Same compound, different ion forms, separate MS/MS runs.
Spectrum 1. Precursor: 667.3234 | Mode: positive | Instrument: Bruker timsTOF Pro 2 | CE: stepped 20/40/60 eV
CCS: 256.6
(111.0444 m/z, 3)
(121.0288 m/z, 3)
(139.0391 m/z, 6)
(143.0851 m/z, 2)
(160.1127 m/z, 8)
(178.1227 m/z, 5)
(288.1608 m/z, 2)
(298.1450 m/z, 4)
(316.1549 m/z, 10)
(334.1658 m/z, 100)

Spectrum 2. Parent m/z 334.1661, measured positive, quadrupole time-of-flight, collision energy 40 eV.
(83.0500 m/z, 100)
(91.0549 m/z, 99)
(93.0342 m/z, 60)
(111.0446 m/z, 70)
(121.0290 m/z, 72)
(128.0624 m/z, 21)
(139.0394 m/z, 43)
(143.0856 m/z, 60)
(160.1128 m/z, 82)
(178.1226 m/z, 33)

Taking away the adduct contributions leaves 333.1581 from 667.3234 as [2M+H]+, 333.1588 from 334.1661 as [M+H]+.
{"formula": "C18H23NO5", "fragments": "from the [M+H]+ precursor, 160.1128 C11H14N+, 121.0290 C7H5O2+, 111.0446 C6H7O2+, 91.0549 C7H7+, 83.0500 C5H7O+", "smiles": "OC1C(O)C=C(C(=O)N2CCC(CO)(c3ccccc3)C2)CC1O"}
